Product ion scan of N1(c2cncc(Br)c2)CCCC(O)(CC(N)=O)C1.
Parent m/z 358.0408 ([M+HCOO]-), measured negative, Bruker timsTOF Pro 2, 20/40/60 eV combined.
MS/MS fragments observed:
312.0347|28
252.9980|100
78.9180|25
CCS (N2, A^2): 171.8
